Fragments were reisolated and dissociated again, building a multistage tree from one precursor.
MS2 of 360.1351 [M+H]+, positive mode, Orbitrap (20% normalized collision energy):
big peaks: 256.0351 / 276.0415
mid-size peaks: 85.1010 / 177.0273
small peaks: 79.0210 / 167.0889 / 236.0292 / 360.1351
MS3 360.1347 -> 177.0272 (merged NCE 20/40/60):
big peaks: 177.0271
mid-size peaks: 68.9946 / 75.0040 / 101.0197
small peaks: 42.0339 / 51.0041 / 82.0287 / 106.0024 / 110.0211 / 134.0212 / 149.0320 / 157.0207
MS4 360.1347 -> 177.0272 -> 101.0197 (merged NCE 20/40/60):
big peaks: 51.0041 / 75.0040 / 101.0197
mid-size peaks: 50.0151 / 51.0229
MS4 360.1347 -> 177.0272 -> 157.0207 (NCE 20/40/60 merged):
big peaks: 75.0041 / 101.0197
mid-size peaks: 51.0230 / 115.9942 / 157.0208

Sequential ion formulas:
C16H21F3N3OS+ -(C10H17NS)-> C6H4F3N2O+ -(FH)-> C6H3F2N2O+
Q: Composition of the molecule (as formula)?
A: C16H20F3N3OS
Q: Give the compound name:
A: Penthiopyrad
Q: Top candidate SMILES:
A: CC(C)CC(C)c1sccc1NC(=O)c1cn(C)nc1C(F)(F)F
